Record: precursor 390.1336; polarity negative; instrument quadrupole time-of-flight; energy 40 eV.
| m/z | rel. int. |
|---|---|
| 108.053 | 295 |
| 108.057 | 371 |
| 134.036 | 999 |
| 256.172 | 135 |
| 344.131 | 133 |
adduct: [M+HCOO]-
neutral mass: 345.1356
formula: C17H20ClN5O
fragments: 344.131 C17H19ClN5O-, 134.036 C6H4N3O-, 108.057 C5H6N3-
groups: aniline nitrogen, urea, benzene ring, pyrrolidine, aryl chloride
smiles: O=C(NCc1cnccn1)NCC1CCN(c2ccc(Cl)cc2)C1
